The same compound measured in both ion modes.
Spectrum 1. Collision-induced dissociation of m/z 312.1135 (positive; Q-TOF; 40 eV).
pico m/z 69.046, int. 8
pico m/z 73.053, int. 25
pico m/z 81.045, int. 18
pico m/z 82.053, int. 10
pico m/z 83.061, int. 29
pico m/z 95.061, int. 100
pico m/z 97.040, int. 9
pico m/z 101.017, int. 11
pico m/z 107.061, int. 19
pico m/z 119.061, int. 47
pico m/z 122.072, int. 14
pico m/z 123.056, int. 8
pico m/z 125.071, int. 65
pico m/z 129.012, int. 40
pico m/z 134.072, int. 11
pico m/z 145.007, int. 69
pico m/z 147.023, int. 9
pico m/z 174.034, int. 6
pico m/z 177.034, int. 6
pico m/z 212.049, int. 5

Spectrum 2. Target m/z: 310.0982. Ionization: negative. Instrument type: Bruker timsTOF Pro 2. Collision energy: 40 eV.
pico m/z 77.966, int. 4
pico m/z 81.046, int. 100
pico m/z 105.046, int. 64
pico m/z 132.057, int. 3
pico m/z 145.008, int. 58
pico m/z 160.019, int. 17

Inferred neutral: 311.1062 from 312.1135 as [M+H]+, 311.1055 from 310.0982 as [M-H]-
{"formula": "C12H17N5O3S", "fragments": "from the [M+H]+ precursor, 145.007 C4H5N2O2S+; 129.012 C4H5N2OS+; 125.071 C6H9N2O+; 119.061 C7H7N2+; 95.061 C5H7N2+", "smiles": "COC1CC(c2ncc[nH]2)N(S(=O)(=O)c2cn(C)cn2)C1", "name": "4-{[(4R)-2-(1H-imidazol-2-yl)-4-methoxypyrrolidin-1-yl]sulfonyl}-1-methyl-1H-imidazole"}
